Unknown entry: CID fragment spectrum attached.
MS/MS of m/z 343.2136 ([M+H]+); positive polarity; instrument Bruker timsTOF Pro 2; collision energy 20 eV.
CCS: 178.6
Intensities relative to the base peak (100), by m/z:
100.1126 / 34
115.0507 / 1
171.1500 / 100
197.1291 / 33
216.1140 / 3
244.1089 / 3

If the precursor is [M+H]+, then M = 343.2136 - 1.0073 = 342.2063 Da.
Mass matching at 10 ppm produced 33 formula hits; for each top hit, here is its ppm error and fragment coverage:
C16H27FN4O3 -1.2 ppm, 100%
C19H26N4O2 +2.2 ppm, 100%
C17H31N2O3P -2.6 ppm, 100%
Rather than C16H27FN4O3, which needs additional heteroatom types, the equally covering C19H26N4O2 is selected (+2.2 ppm, RDBE 9).
Subformula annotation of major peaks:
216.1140 C12H14N3O+, loss of C7H13NO
197.1291 C10H17N2O2+, loss of C9H10N2
171.1500 C9H19N2O+, loss of C10H8N2O
100.1126 C6H14N+, loss of C13H13N3O2
Cleaved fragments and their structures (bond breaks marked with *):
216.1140 *C(C)NC(=O)NCCc1cccc(C#N)c1
197.1291 *C(=O)NC(C)C(=O)N1CCCCC1C
171.1500 *NC(C)C(=O)N1CCCCC1C
100.1126 *N1CCCCC1C
Result: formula C19H26N4O2, SMILES C1CCCC(C)N1C(=O)C(C)NC(=O)NCCc1cccc(C#N)c1
